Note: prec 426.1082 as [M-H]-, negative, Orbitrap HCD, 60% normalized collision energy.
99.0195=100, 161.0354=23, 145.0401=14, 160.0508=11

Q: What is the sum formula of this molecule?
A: C24H17N3O5
Q: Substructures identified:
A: ester, amide, benzene ring, furan
Q: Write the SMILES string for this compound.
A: O=C(COC(=O)Cc1coc2ccc3ccccc3c12)Nc1nnc(-c2ccccc2)o1
Q: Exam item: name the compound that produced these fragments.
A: LtaS-IN-1
